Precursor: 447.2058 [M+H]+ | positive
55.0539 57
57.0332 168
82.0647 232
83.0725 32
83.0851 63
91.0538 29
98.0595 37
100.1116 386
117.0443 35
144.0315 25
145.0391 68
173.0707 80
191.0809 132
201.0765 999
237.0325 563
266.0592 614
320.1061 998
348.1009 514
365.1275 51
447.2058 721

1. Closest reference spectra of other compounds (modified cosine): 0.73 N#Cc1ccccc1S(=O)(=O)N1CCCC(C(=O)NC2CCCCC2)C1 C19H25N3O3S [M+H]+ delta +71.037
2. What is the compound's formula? C22H30N4O4S
3. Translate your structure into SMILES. C1CCC(NC(=O)C2CCN(S(=O)(=O)c3ccc(-c4noc(CC)n4)cc3)CC2)CC1
4. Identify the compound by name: N-CYCLOHEXYL-1-[4-(5-ETHYL-1,2,4-OXADIAZOL-3-YL)BENZENESULFONYL]PIPERIDINE-4-CARBOXAMIDE
5. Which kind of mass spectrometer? Orbitrap ID-X
6. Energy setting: stepped or merged NCE 20/30/60
